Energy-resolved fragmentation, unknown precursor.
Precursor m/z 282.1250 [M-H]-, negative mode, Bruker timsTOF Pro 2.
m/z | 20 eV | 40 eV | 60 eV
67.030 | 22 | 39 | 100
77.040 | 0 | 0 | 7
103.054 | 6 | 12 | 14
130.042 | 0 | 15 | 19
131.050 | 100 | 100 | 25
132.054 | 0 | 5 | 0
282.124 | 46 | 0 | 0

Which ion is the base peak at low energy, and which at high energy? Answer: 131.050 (C9H7O-) and 67.030 (C3H3N2-), respectively.
- Which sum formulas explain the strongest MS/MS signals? 131.050 C9H7O-, 103.054 C8H7-, 67.030 C3H3N2-
- State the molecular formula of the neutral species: C16H17N3O2
- Which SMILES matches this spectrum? CC(Cn1cccn1)NC(=O)C1=Cc2ccccc2OC1
- Identify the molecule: N-[1-(1H-pyrazol-1-yl)propan-2-yl]-2H-chromene-3-carboxamide
